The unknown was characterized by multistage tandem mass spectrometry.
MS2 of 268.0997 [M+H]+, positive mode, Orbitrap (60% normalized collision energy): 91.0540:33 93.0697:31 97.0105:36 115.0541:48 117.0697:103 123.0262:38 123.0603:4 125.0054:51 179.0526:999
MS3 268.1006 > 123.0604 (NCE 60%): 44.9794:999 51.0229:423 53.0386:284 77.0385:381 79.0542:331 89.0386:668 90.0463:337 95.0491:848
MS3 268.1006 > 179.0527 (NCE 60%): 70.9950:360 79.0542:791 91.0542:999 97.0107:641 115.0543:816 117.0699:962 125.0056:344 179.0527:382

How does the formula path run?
C13H18NO3S+ -(C3H7NO2)-> C10H11OS+
Write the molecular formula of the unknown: C13H17NO3S. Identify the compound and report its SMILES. O=C(O)CCNC(=O)c1cc2c(s1)CCCCC2.
